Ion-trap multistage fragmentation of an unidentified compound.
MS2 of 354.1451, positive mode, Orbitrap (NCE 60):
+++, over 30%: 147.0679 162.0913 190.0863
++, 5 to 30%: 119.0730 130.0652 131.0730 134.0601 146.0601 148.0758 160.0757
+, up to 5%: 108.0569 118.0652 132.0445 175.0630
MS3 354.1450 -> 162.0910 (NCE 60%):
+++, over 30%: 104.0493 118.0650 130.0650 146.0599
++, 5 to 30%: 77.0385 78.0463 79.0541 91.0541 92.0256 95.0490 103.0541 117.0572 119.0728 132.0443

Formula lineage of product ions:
C19H20N3O4+ -(C9H8N2O3)-> C10H12NO+
1. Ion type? [M+H]+
2. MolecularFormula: C19H19N3O4
3. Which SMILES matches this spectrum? COc1cccc(N2CC(NC(=O)c3cccc(C(N)=O)c3)CC2=O)c1
